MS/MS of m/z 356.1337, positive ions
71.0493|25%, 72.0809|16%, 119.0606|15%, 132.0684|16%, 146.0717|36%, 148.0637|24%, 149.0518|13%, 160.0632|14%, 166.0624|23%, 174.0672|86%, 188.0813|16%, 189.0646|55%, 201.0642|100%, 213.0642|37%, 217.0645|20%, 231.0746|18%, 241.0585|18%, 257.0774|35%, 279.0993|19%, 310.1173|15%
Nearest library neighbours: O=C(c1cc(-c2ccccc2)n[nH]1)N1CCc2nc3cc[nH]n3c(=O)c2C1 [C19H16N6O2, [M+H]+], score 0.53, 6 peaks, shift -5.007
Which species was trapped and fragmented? [M+H]+
What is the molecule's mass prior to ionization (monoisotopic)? 355.1256
Which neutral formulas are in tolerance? C19H24Cl2FN (-1.6 ppm), C15H16F3N5O2 (+2.3 ppm), C9H18F5N5O4 (-4.1 ppm), C15H22ClN5OS (+8.6 ppm), C17H19F2NO5 (+9.3 ppm); 74 CHNOPSFCl formulas within 10 ppm
Formula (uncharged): C15H16F3N5O2
Substructures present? amide; aniline nitrogen; benzene ring; trifluoromethyl
Connectivity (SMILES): FC(F)(F)CNc1ccccc1NC(=O)c1cn(C2CCOC2)nn1
Which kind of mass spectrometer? Bruker timsTOF Pro 2
CE: 40 eV
CCS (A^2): 179.6
